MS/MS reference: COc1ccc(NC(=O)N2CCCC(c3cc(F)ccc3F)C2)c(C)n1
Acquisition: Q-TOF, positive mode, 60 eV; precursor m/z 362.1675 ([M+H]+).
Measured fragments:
LARGE: [122.048,133.041,150.043,165.067]
MEDIUM: [78.034,94.053,105.046,121.040]
SMALL: [90.034,106.029,127.036]
